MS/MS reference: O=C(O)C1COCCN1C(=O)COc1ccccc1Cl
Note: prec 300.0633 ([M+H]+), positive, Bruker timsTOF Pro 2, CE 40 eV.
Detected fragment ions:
<mz_array>144.0664 141.0107 139.0064 127.0635 116.0710 113.0161 111.0002 99.0684 98.0604 86.0605 85.0531 77.0392</mz_array>
<intensity_array>12 100 8 45 26 79 60 8 17 41 7 39</intensity_array>
